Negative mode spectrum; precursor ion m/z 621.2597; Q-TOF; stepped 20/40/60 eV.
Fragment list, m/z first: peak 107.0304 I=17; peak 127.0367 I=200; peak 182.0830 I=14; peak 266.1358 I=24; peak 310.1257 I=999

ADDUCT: [2M-H]-
FORMULA: C16H19F2NO3
FRAGMENTS: 310.1257 C16H18F2NO3-; 127.0367 C7H5F2-
SMILES: Cc1cc(F)c(C(=O)N2CCCCC2CCC(=O)O)cc1F
